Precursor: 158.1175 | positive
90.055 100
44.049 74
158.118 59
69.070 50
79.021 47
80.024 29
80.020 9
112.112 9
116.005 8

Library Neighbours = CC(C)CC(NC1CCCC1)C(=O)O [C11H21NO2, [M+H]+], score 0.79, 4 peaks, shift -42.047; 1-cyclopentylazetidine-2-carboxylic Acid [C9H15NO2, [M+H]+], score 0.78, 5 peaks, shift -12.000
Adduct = [M+H]+
Formula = C8H15NO2
Groups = carboxylic acid, secondary amine
Smiles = OC(=O)C(C)NC1CCCC1
Instrument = Orbitrap ID-X
Collision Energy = NCE 20%
